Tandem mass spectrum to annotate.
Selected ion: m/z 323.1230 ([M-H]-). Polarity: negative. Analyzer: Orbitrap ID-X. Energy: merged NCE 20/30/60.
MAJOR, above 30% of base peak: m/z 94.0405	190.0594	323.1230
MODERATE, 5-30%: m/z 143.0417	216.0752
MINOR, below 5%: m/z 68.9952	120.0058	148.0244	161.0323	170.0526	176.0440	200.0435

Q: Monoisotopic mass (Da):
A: 324.1310
Q: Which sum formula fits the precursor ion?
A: C14H14F3N6-
Q: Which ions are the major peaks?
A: 216.0752 C9H9F3N3-, 190.0594 C7H7F3N3-, 161.0323 C6H4F3N2-, 143.0417 C6H5F2N2-, 94.0405 C4H4N3-
Q: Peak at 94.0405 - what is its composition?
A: C4H4N3-
Q: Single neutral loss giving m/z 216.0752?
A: C5H5N3
Q: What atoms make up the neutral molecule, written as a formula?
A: C14H15F3N6
Q: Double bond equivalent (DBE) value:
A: 9
Q: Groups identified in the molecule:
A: aniline nitrogen, pyrimidine, trifluoromethyl
Q: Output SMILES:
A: Cc1nc(N(C)C2CN(c3cnccn3)C2)cc(C(F)(F)F)n1
